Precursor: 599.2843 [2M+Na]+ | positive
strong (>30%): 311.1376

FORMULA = C16H20N2O3
FRAGMENTS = 311.1376 C16H20N2NaO3+
INSTRUMENT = Bruker timsTOF Pro 2
COLLISION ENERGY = 20 eV
CCS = 245.9
